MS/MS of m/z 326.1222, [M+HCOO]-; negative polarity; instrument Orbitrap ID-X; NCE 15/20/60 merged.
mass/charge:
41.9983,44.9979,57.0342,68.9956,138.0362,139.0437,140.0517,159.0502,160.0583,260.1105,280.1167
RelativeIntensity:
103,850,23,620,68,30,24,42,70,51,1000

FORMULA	C12H18F3NO3
SMILES	CC(C)(C)OC(=O)N1CCC(C(=O)C(F)(F)F)CC1
